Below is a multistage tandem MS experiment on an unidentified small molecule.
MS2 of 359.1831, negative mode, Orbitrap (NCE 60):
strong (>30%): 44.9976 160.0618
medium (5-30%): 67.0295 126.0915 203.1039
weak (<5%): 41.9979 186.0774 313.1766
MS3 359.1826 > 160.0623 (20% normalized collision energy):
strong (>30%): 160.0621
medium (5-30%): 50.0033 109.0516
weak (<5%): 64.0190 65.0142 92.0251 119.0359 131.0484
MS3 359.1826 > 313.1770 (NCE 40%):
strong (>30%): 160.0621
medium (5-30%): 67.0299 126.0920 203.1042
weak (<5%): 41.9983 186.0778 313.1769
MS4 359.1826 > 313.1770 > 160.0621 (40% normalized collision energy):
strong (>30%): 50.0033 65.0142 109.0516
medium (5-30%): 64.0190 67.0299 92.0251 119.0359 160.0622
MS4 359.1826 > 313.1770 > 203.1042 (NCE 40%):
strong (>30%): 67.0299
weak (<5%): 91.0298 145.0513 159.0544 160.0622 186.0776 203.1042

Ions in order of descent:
C17H23N6O3- -(C10H17NO3)-> C7H6N5-
C17H23N6O3- -(CH2O2)-> C16H21N6O- -(C9H15NO)-> C7H6N5-
C17H23N6O3- -(CH2O2)-> C16H21N6O- -(C7H10O)-> C9H11N6-
ADDUCT: [M+HCOO]-
FORMULA: C16H22N6O
SMILES: O=C(NCCNc1ccc(-n2cccn2)nn1)C1CCCCC1
